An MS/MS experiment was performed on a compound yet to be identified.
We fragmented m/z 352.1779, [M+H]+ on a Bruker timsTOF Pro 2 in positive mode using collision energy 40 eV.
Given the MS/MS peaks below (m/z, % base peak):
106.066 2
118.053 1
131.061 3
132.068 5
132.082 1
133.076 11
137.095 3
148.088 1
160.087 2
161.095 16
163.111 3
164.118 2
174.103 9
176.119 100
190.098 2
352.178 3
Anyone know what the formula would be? C19H21N5O2. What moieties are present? amide, nitrile, benzene ring, pyrrolidine. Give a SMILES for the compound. CN(C)c1ccc(C2CCCN2C(=O)COc2ccccc2C#N)nn1.
